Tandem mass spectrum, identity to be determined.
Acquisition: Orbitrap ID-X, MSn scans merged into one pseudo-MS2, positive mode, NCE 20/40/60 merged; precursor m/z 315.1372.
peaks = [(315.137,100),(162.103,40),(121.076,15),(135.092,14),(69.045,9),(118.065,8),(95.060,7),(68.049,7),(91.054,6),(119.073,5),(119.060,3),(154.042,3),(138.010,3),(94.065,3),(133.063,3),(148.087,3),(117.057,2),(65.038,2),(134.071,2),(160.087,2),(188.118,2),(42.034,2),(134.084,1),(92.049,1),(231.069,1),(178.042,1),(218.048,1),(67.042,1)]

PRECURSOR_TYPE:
[M+H]+
neutral_monoisotopic_mass:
314.1298
Which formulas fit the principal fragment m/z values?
162.103 C9H12N3+, 121.076 C7H9N2+, 118.065 C8H8N+
Neutral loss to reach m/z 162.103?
C8H8ClN
Which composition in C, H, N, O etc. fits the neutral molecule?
C17H19ClN4
Structure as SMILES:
Clc1ccc(N2CCN(c3ccnc(C4CC4)n3)CC2)cc1
Putative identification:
4-[4-(4-chlorophenyl)piperazin-1-yl]-2-cyclopropylpyrimidine
